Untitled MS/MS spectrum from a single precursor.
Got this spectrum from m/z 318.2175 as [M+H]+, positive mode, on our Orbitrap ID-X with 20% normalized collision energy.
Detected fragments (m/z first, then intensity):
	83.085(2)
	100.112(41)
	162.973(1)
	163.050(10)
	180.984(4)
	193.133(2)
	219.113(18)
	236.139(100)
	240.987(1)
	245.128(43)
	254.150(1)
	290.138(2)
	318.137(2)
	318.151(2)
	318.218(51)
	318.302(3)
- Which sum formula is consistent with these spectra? C18H27N3O2
- Substructure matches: amide; urea; benzene ring
- Output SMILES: CCCCNC(=O)c1cccc(NC(=O)NC2CCCCC2)c1
